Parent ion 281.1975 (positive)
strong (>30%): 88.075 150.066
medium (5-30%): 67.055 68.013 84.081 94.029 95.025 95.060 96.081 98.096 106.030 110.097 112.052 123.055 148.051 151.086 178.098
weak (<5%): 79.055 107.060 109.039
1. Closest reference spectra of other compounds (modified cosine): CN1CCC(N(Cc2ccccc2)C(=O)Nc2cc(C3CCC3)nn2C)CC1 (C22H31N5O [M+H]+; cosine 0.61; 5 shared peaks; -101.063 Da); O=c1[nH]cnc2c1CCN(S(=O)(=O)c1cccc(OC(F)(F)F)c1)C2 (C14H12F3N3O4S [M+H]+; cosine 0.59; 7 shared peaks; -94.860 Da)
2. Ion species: [M+H]+
3. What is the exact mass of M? 280.1899
4. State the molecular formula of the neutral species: C14H24N4O2
5. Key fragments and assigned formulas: 178.098 C9H12N3O+; 151.086 C8H11N2O+; 150.066 C7H8N3O+; 123.055 C6H7N2O+; 112.052 C4H6N3O+; 98.096 C6H12N+; 88.075 C4H10NO+; 84.081 C5H10N+
6. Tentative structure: CCOc1cc(NC2CCN(CCOC)CC2)ncn1
7. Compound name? 6-ethoxy-N-[1-(2-methoxyethyl)piperidin-4-yl]pyrimidin-4-amine
8. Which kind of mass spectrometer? Bruker timsTOF Pro 2
9. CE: 60 eV
10. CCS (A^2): 166.3
